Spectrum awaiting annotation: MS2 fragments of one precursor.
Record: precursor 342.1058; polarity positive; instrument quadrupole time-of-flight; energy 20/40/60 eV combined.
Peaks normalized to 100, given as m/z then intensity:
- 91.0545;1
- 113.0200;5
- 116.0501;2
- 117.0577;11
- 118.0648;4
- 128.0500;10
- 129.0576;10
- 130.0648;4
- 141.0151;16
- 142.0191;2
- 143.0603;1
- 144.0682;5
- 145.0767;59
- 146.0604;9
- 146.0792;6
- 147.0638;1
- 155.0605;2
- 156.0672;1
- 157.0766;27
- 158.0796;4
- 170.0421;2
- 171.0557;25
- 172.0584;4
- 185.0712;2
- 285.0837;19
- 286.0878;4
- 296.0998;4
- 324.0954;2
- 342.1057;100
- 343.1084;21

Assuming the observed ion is [M+H]+, M is 342.1058 - 1.0073 = 341.0985 Da.
Of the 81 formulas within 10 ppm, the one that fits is C18H13F2N3O2 (+2.8 ppm, RDBE 13).
With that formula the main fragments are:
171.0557 C10H7N2O+, loss of C8H7F2NO
157.0766 C10H9N2+, loss of C8H5F2NO2
141.0151 C7H3F2O+, loss of C11H11N3O
129.0576 C9H7N+, loss of C9H7F2N2O2
128.0500 C9H6N+, loss of C9H8F2N2O2
The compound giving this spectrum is 2-[(3,5-difluorophenyl)formamido]-N-(quinolin-6-yl)acetamide, C18H13F2N3O2, SMILES O=C(CNC(=O)c1cc(F)cc(F)c1)Nc1ccc2ncccc2c1.
